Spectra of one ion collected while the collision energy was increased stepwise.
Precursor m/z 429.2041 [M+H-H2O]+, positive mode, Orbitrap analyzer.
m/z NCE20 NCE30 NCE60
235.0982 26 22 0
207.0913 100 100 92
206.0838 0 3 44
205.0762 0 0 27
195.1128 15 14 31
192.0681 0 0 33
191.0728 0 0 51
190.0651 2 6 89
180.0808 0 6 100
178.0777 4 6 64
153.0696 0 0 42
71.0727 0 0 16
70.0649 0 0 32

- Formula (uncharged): C24H26N6O3
- Which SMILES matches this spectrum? [nH]1nnc(-c2ccccc2-c2ccc(Cn3c(CCC)nc(C(C)(C)O)c3C(=O)O)cc2)n1
- Which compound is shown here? Olmesartan
